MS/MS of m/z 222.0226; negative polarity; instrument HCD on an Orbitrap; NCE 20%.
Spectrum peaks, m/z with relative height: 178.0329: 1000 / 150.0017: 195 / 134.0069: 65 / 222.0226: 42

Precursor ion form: [M-H]-. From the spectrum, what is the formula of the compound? C10H9NO3S. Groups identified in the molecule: carboxylic acid; pyridine; thiophene. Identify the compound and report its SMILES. CCOc1ccnc2sc(C(=O)O)cc12.
